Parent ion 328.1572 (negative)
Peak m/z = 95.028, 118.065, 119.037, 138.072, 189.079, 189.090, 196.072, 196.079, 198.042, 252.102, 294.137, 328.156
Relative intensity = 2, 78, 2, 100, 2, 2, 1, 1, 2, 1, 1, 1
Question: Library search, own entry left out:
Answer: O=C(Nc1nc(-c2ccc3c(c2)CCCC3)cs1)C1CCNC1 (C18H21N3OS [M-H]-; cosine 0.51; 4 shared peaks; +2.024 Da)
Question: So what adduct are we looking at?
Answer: [M-H]-
Question: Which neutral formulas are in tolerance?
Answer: C13H25F2NO6 (-1.6 ppm), C16H24FNO5 (+1.9 ppm), C17H20FN5O (-2.2 ppm), C13H24N5O3P (+8.5 ppm), C14H23F4NO3 (+9.3 ppm); 35 CHNOPSFCl formulas within 10 ppm
Question: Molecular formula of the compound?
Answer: C17H20FN5O
Question: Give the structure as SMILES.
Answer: CN(C)c1ccc(C(=O)Nc2cncnc2N2CCCC2)c(F)c1
Question: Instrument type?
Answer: Bruker timsTOF Pro 2
Question: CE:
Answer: 40 eV
Question: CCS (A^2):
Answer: 185.0
